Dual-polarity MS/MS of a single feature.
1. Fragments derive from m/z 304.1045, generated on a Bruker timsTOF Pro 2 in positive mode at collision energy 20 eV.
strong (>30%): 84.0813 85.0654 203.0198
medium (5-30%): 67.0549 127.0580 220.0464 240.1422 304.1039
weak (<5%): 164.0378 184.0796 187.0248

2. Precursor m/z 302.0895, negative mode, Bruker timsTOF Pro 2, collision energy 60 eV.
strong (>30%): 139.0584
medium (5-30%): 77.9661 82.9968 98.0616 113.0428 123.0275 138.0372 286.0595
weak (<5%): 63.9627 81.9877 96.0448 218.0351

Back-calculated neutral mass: 303.0972 from 304.1045 as [M+H]+; 303.0968 from 302.0895 as [M-H]-.
Formula	C13H21NO3S2
Fragments	from the [M+H]+ precursor, 220.0464 C8H14NO2S2+, 203.0198 C8H11O2S2+, 85.0654 C5H9O+, 84.0813 C5H10N+, 67.0549 C5H7+
Smiles	CC(C)(C)c1ccc(S(=O)(=O)NC2CCCOC2)s1
